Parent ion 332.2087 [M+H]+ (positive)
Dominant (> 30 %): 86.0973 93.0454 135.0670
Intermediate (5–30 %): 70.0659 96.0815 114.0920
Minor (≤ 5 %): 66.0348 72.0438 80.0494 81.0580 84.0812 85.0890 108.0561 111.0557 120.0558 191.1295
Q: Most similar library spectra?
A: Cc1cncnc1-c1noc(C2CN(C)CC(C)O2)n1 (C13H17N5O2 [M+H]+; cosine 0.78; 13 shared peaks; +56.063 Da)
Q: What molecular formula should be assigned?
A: C17H25N5O2
Q: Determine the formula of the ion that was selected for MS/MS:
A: C17H26N5O2+
Q: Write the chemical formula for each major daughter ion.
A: 135.0670 C6H7N4+; 114.0920 C6H12NO+; 93.0454 C5H5N2+; 86.0973 C5H12N+; 70.0659 C4H8N+
Q: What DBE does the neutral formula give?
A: 8
Q: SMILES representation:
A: CC1CN(C)CC(c2nc(-c3ccc(NC(C)(C)C)cn3)no2)O1
Q: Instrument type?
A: Bruker timsTOF Pro 2
Q: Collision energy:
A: 60 eV
Q: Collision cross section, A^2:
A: 192.5
